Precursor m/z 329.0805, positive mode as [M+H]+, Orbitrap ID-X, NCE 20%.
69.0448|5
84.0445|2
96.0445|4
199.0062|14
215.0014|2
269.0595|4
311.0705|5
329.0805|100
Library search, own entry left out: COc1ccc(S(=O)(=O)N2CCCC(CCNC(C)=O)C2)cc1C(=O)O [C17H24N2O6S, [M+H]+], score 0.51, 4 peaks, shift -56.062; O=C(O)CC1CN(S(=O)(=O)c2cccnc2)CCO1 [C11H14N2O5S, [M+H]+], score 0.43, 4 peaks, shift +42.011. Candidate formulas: C13H16N2O6S (+1.0 ppm), C12H18ClFO7 (+2.2 ppm), C7H14F5N4O3P (+2.6 ppm), C14H9FN6O3 (+3.7 ppm), C8H16F4N2O5S (+4.9 ppm); 48 CHNOPSFCl formulas within 5 ppm. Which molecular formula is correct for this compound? C13H16N2O6S. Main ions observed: 311.0705 C13H15N2O5S+; 269.0595 C11H13N2O4S+; 199.0062 C8H7O4S+; 96.0445 C5H6NO+; 69.0448 C3H5N2+. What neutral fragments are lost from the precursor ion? H2O (water) to 311.0705. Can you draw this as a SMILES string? COc1ccc(S(=O)(=O)NC2CC(=O)N(C)C2)cc1C(=O)O.
